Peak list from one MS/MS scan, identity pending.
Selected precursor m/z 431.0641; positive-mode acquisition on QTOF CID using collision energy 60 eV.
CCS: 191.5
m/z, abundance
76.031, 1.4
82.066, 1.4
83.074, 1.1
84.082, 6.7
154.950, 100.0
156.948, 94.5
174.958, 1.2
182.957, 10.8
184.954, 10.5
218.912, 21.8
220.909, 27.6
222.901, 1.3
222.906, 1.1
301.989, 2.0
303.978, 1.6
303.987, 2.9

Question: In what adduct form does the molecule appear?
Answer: [M+H]+
Question: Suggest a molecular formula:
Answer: C17H23BrN2O4S
Question: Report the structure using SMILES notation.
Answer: O=C(NCC1CCCO1)C1CCCCN1S(=O)(=O)c1ccc(Br)cc1
